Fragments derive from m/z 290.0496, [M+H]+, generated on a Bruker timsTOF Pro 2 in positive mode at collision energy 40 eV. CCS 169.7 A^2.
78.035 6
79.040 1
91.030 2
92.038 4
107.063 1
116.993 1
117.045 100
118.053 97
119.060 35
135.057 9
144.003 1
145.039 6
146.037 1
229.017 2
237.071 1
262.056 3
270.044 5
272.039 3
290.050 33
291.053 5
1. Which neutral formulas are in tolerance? C14H9ClFN3O (+1.7 ppm), C14H12ClN3S (-6.0 ppm), C9H9ClF5N3 (+6.3 ppm); 49 CHNOPSFCl formulas within 10 ppm
2. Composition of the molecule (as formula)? C14H9ClFN3O
3. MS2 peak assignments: 270.044 C14H9ClN3O+; 262.056 C13H10ClFN3+; 145.039 C8H5N2O+
4. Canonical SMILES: O=C(Nc1cc(Cl)ccc1F)c1ccc2nccn2c1
